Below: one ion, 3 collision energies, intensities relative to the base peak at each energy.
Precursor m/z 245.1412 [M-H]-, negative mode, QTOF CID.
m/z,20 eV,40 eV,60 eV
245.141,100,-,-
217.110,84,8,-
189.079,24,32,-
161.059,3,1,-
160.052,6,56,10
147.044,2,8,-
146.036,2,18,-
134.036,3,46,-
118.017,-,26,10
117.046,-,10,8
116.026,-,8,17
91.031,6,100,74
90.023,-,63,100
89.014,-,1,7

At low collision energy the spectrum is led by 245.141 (C13H17N4O-); at high energy, 90.023 (C5H2N2-) takes over.
Fragments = 217.110 C11H13N4O-; 189.079 C9H9N4O-; 160.052 C8H6N3O-; 146.036 C7H4N3O-; 134.036 C6H4N3O-; 118.017 C6H2N2O-; 116.026 C6H2N3-; 91.031 C5H3N2-
Formula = C13H18N4O
Smiles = CCN(CCNC(=O)c1cc(C#N)c[nH]1)C1CC1
Name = 4-cyano-N-{2-[cyclopropyl(ethyl)amino]ethyl}-1H-pyrrole-2-carboxamide
